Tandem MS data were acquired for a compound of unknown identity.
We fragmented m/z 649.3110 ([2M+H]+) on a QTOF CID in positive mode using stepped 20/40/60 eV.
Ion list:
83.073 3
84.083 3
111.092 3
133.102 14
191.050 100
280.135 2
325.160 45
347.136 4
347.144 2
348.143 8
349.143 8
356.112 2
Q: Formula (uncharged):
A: C16H24N2O3S
Q: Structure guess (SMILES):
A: Cc1cc(C)c(C)c(S(=O)(=O)NC2CCCCNC2=O)c1C
